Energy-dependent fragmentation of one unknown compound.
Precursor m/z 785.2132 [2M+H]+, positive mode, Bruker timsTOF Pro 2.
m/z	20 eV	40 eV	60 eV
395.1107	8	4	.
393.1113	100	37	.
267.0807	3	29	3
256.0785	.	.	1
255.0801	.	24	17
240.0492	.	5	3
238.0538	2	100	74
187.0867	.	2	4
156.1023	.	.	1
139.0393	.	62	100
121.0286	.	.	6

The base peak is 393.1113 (C18H21N2O6S+) when the collision energy is low and 139.0393 (C7H7O3+) when it is high.
1. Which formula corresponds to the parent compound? C18H20N2O6S
2. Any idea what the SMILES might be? Cc1oc(CNC(=O)c2ccc3c(c2)CC(C)N3S(C)(=O)=O)cc1C(=O)O
